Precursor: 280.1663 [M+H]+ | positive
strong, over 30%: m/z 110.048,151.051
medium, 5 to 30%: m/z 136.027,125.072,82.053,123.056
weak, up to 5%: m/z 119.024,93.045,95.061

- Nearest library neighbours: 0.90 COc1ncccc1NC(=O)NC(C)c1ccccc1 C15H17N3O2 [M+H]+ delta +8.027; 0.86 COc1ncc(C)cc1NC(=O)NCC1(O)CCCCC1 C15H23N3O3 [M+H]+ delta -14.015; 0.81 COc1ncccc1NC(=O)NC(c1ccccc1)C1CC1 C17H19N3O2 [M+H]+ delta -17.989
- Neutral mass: 279.1583
- Empirical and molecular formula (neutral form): C14H21N3O3
- Annotated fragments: 151.051 C7H7N2O2+, 136.027 C6H4N2O2+, 110.048 C5H6N2O+
- Which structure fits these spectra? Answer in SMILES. c1ccc(NC(=O)NC2(CC)CCOCC2)c(OC)n1
- Proposed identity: 3-(4-ethyloxan-4-yl)-1-(2-methoxypyridin-3-yl)urea
- Which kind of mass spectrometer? Bruker timsTOF Pro 2
- Energy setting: 40 eV
- Collision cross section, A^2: 174.2
